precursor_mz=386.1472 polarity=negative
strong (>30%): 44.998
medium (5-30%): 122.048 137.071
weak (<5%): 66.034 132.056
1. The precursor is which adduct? [M+HCOO]-
2. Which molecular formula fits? C17H19N5O3
3. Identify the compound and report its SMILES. COc1cn(CC(=O)NCCc2nnc3ccccn23)c(C)cc1=O
4. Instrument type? Orbitrap ID-X
5. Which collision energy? 60% (normalized)
